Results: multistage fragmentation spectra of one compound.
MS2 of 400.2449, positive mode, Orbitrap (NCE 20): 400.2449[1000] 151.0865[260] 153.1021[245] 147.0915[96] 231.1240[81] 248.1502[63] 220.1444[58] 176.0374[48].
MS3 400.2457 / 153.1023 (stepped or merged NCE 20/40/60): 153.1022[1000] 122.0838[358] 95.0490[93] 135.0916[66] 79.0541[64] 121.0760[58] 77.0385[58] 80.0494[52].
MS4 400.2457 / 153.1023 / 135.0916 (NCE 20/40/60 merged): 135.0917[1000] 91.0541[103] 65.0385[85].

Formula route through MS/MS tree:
C20H30N7O2+, minus C12H17N5O gives C8H13N2O+, minus H2O gives C8H11N2+
{"adduct": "[M+H]+", "formula": "C20H29N7O2", "smiles": "O1CCc2c(c(CNC3CCN(c4nc(C(=O)NC)nc(C)c4C)C3)nn2C)C1"}
